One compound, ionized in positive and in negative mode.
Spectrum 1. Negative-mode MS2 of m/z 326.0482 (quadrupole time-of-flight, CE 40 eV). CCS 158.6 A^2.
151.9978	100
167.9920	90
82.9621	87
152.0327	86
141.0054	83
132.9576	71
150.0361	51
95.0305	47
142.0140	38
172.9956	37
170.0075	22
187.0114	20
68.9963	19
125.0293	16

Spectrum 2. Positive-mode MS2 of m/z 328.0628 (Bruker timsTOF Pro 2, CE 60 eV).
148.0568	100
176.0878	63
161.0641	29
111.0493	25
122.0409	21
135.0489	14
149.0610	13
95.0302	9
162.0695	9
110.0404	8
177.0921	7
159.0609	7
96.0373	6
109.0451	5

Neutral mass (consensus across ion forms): 327.0555 from 326.0482 as [M-H]-, 327.0555 from 328.0628 as [M+H]+
Question: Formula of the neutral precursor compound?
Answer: C12H13F4NO3S
Question: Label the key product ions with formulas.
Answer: from the [M+H]+ precursor, 159.0609 C11H8F+, 110.0404 C6H5FN+, 109.0451 C7H6F+, 96.0373 C6H5F+
Question: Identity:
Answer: 1-{[(4-fluoro-2-trifluoromethanesulfonylphenyl)amino]methyl}cyclobutan-1-ol
Question: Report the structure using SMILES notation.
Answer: C1CCC1(O)CNc1ccc(F)cc1S(=O)(=O)C(F)(F)F
